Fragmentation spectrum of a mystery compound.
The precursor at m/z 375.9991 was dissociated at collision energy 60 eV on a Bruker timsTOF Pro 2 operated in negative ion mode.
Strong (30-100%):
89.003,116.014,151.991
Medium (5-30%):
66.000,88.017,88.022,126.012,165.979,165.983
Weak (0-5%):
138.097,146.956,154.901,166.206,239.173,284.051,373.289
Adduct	[M-H]-
Neutral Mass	377.0059
Fragments	165.979 C7H4NS2-; 151.991 C7H3ClNO-; 126.012 C6H5ClN-; 116.014 C7H2NO-; 88.017 C6H2N-
Formula	C16H12ClN3O2S2
Smiles	CNC(=O)c1ccc(NC(=O)c2cnc(-c3ccsc3)s2)c(Cl)c1
Name	N-[2-chloro-4-(methylcarbamoyl)phenyl]-2-(thiophen-3-yl)-1,3-thiazole-5-carboxamide
